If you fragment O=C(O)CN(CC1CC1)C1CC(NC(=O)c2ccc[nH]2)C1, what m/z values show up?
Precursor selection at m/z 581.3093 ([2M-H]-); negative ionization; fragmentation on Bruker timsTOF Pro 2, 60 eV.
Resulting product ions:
S (>30%)	109.0415 [C5H5N2O-] 128.0717 [C6H10NO2-] 197.1301 [C10H17N2O2-] 290.1518 [C15H20N3O3-]
M (5-30%)	135.0569 [C7H7N2O-] 154.0872 [C8H12NO2-] 180.1032 [C10H14NO2-] 246.1622 [C14H20N3O-]
CCS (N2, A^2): 233.4
